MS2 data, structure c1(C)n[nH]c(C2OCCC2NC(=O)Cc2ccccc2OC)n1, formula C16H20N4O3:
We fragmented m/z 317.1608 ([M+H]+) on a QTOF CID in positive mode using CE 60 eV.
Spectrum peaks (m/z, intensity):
>30%: [91.054 [C7H7+]]
5-30%: [124.087 [C6H10N3+] 151.098 [C7H11N4+] 121.065 [C8H9O+] 139.098 [C6H11N4+] 98.071 [C4H8N3+] 96.056 [C4H6N3+] 110.072 [C5H8N3+]]
